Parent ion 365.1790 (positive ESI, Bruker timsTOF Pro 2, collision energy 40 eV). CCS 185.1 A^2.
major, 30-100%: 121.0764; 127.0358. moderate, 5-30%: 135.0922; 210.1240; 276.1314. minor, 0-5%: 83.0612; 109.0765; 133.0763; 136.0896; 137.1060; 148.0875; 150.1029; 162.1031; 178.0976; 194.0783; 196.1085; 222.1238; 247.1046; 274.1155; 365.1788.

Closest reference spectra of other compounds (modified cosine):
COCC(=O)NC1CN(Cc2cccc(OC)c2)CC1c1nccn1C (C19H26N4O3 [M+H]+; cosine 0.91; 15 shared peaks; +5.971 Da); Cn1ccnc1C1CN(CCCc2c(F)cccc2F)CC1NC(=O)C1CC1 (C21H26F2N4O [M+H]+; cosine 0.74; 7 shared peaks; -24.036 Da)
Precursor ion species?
[M+H]+
Which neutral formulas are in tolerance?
C18H22F2N4O2 (+1.8 ppm), C18H30F2OS2 (+3.0 ppm), C21H21FN4O (+4.9 ppm), C16H30ClN2O3P (+9.5 ppm); 66 CHNOPSFCl formulas within 10 ppm
Anyone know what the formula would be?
C18H22F2N4O2
Structure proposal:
COCC(=O)NC1CN(Cc2ccc(F)cc2F)CC1c1nccn1C
